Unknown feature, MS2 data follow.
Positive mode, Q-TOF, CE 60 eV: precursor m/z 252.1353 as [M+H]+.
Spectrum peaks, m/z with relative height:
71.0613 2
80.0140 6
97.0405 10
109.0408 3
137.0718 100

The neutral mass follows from [M+H]+ as 252.1353 - 1.0073 = 251.1280 Da.
Searched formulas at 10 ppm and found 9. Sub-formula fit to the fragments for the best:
C9H18FN3O4 -0.4 ppm, 100%
C10H22NO4P -2.5 ppm, 93%
C12H17N3O3 +4.1 ppm, 100%
Fragment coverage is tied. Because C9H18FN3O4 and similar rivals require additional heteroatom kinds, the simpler C12H17N3O3 is chosen (+4.1 ppm; RDBE 6).
Annotated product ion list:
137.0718 C7H9N2O+, loss of C5H9NO2
97.0405 C4H5N2O+, loss of C8H13NO2
80.0140 C4H2NO+, loss of C8H16N2O2
Annotated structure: (3S)-N-({5H,6H,7H-pyrazolo[3,2-b][1,3]oxazin-2-yl}methyl)oxolane-3-carboxamide (C12H17N3O3), C1CC(C(=O)NCc2cc3n(n2)CCCO3)CO1
